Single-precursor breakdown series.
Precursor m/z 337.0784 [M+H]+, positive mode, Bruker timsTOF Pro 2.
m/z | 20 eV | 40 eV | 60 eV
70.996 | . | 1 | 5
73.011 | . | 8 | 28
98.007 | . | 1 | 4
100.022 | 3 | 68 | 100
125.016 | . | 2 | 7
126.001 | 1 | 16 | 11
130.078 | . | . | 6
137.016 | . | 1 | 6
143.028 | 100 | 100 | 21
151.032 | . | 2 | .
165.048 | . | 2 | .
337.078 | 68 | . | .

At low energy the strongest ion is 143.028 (C5H7N2OS+), but at high energy 100.022 (C4H6NS+) outgrows it.
Main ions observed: 143.028 C5H7N2OS+; 126.001 C5H4NOS+; 100.022 C4H6NS+. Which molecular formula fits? C16H17ClN2O2S. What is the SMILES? Cc1ncsc1C(=O)NC1(c2ccc(Cl)cc2)CCOCC1.
